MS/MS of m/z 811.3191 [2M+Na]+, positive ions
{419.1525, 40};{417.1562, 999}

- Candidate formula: C20H27ClN2O4
- Instrument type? Bruker timsTOF Pro 2
- Which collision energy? 60 eV
- CCS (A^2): 282.6
